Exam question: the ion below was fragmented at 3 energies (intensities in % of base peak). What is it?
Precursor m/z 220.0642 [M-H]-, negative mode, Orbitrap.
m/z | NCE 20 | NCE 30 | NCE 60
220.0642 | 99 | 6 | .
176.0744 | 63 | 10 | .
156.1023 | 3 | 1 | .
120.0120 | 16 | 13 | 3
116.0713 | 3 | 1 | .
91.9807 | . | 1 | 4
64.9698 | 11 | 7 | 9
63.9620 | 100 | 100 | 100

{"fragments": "176.0744 C7H14NO2S-, 120.0120 C3H6NO2S-, 64.9698 HO2S-, 63.9620 O2S-", "formula": "C8H15NO4S", "smiles": "O=S1(=O)CCCN1C(C(=O)O)C(C)C"}
